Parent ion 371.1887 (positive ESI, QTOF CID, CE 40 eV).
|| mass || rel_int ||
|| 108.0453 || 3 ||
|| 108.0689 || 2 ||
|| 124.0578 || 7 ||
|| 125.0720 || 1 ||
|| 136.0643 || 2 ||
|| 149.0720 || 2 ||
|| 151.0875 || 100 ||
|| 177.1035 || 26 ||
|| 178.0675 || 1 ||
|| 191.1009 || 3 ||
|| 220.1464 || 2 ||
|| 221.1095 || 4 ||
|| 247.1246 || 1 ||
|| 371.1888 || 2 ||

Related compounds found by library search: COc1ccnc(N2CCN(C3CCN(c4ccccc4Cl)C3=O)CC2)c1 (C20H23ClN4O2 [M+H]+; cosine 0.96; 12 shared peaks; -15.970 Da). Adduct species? [M+H]+. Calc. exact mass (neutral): 370.1805. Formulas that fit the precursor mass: C20H23FN4O2 (+2.5 ppm), C17H33ClFO3P (-6.9 ppm), C18H33Cl2FO2 (-7.4 ppm); 65 CHNOPSFCl formulas within 10 ppm. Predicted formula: C20H23FN4O2. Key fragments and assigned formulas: 124.0578 C7H7FN+. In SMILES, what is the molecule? COc1ccnc(N2CCN(C3CCN(c4ccccc4F)C3=O)CC2)c1.
